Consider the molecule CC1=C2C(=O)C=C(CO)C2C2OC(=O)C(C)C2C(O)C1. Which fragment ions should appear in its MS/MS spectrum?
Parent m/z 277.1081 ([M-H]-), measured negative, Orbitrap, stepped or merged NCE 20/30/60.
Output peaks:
HIGH [30-100%]: m/z 215.1071 [C14H15O2-]
MID [5-30%]: m/z 200.0837 [C13H12O2-] / 199.0757 [C13H11O2-] / 197.0967 [C14H13O-] / 259.0967 [C15H15O4-] / 187.1125 [C13H15O-] / 185.0967 [C13H13O-] / 277.1078 [C15H17O5-]
